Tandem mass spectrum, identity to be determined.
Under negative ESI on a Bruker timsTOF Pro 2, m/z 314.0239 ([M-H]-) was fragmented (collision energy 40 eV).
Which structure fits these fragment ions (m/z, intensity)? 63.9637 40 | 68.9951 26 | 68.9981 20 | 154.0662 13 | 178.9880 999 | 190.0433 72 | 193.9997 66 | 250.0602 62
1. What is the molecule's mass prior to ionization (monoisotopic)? 315.0308
2. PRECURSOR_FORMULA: C11H12ClF3NO2S-
3. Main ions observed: 178.9880 C7H3ClF3-, 63.9637 O2S-
4. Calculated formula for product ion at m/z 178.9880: C7H3ClF3-
5. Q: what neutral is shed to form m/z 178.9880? C4H9NO2S
6. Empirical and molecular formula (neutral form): C11H13ClF3NO2S
7. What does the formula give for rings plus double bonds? 4
8. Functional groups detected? sulfonamide, benzene ring, trifluoromethyl, aryl chloride
9. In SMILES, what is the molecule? CCC(C)NS(=O)(=O)c1ccc(Cl)cc1C(F)(F)F
